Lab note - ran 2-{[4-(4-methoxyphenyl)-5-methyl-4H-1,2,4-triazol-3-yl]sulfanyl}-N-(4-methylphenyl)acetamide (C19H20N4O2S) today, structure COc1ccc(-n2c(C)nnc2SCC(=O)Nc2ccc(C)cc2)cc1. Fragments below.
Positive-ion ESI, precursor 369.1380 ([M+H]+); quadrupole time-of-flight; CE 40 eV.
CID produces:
mz,intensity,formula
69.045,35,
118.066,6,C8H8N+
120.082,3,C8H10N+
131.073,4,C9H9N+
148.077,3,C9H10NO+
165.025,18,
179.028,4,
190.098,6,C10H12N3O+
193.044,5,
201.090,3,
220.054,7,C10H10N3OS+
222.070,9,C10H12N3OS+
234.070,39,C11H12N3OS+
262.066,100,C12H12N3O2S+
264.064,6,
351.127,5,C19H19N4OS+
Collision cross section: 192.5
